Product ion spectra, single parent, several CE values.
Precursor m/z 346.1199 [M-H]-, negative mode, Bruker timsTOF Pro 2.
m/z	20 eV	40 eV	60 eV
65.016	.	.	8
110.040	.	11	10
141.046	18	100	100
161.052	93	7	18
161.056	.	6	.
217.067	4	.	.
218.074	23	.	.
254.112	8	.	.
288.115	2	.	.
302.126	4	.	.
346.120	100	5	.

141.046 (C9H5N2-) becomes the base peak at high energy, while 346.120 (C17H17FN3O4-) holds that role at low energy.
- Note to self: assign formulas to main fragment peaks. 218.074 C11H9FN3O-, 161.052 C9H6FN2-, 141.046 C9H5N2-
- Predicted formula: C17H18FN3O4
- Proposed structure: C(=O)(c1ccn(-c2ccccc2F)n1)N(CC(=O)O)C1CCOCC1
- Compound: 2-{1-[1-(2-fluorophenyl)-1H-pyrazol-3-yl]-N-(oxan-4-yl)formamido}acetic acid
